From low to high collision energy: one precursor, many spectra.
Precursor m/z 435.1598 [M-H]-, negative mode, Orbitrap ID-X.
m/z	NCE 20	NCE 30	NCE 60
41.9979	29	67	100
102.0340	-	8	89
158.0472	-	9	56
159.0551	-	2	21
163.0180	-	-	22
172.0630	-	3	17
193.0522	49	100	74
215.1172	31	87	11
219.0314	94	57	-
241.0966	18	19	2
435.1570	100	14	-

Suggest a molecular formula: C24H25ClN4O2
Name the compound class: Diazanaphthalenes / Benzodiazines
Write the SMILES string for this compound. CC(C)Cn1nc(CC(=O)NCCc2c[nH]c3ccc(Cl)cc23)c2ccccc2c1=O
